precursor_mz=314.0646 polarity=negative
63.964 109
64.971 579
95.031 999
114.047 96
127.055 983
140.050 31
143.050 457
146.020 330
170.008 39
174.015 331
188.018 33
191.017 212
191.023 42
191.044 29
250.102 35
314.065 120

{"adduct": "[M-H]-", "candidate_formulas": "C12H17N3O3S2 (+2.4 ppm), C17H14FNO2S (-3.3 ppm), C11H19ClFNO4S (+3.6 ppm); 58 CHNOPSFCl formulas within 10 ppm", "formula": "C17H14FNO2S", "smiles": "c12ccccc1ccc(S(=O)(=O)NCc1ccc(F)cc1)c2", "instrument": "Bruker timsTOF Pro 2", "collision_energy": "40 eV", "ccs": "173.2"}
